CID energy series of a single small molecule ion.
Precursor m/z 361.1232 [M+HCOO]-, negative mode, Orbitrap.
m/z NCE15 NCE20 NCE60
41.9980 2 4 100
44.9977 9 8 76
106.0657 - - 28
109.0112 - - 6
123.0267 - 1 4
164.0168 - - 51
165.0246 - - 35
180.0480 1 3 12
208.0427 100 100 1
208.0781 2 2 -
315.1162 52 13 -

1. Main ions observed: 315.1162 C17H19N2O2S-; 180.0480 C9H10NOS-; 165.0246 C8H7NOS-; 164.0168 C8H6NOS-; 106.0657 C7H8N-; 41.9980 CNO-
2. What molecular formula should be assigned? C17H20N2O2S
3. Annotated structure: CSc1ccc(C(O)CNC(=O)Nc2ccccc2C)cc1
